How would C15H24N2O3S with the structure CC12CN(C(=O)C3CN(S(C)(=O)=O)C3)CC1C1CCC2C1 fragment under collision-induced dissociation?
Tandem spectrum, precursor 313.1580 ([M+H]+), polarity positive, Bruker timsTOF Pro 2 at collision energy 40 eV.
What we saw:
strong (>30%): 164.1443 178.1233 206.1545
medium (5-30%): 79.0544 93.0703 107.0863 121.1020 135.1173 150.1283 152.1441
weak (<5%): 77.0389 81.0705 84.0448 91.0544 95.0860 105.0703 133.1022 149.0971 313.1582
